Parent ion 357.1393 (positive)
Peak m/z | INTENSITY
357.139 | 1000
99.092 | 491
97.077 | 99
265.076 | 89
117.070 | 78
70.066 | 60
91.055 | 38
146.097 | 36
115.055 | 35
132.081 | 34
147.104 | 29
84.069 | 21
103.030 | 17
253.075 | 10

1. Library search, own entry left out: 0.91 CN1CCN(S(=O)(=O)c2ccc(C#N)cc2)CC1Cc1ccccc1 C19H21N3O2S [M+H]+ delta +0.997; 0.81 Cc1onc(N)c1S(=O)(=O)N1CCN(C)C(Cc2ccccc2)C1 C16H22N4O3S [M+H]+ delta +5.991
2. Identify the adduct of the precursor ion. [M+H]+
3. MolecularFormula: C18H20N4O2S
4. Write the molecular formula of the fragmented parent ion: C18H21N4O2S+
5. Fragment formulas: 265.076 C11H13N4O2S+; 99.092 C5H11N2+; 97.077 C5H9N2+
6. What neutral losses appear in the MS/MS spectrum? C7H8 (toluene) to 265.076
7. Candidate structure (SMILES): CN1CCN(S(=O)(=O)c2cncc(C#N)c2)CC1Cc1ccccc1
8. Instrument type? Bruker timsTOF Pro 2
9. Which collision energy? 20/40/60 eV combined
